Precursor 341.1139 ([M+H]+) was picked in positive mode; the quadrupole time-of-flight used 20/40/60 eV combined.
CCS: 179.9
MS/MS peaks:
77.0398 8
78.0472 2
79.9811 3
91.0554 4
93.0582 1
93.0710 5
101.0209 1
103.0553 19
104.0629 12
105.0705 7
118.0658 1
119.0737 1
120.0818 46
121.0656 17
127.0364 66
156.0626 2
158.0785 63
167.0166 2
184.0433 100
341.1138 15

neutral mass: 340.1057
candidate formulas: C18H22ClFOS (+0.7 ppm), C16H18F2N2O2S (+2.7 ppm), C10H18ClF5N4O (-6.8 ppm), C15H26ClFOS2 (-9.2 ppm); 87 CHNOPSFCl formulas within 10 ppm
formula: C16H18F2N2O2S
groups: tertiary amine, sulfonamide, benzene ring, aryl fluoride
name: 4-(1-{[(2,5-difluorophenyl)methyl](methyl)amino}ethyl)benzene-1-sulfonamide
smiles: CC(c1ccc(S(N)(=O)=O)cc1)N(C)Cc1cc(F)ccc1F
